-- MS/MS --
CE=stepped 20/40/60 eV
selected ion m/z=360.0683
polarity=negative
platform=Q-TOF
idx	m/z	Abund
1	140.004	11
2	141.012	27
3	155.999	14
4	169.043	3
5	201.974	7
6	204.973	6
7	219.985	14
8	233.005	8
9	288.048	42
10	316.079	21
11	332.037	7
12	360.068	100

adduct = [M-H]-
precursor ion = C15H19ClNO5S-
fragments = 316.079 C14H19ClNO3S-, 288.048 C12H15ClNO3S-, 141.012 C7H6ClO-
neutral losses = CO2 (carbon dioxide) to 316.079
formula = C15H20ClNO5S
smiles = N1(S(=O)(=O)c2cc(Cl)c(C)cc2OCC)CCC(C(=O)O)CC1
